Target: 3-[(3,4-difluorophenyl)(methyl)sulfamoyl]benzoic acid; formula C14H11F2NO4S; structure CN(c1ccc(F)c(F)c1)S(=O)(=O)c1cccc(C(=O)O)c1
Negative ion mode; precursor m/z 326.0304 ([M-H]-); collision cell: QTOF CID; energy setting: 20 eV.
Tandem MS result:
# m/z (Th),Relative intensity
206.0092,100
142.0472,61
326.0324,28
282.0412,21
139.9934,12
141.0009,7
218.0787,5
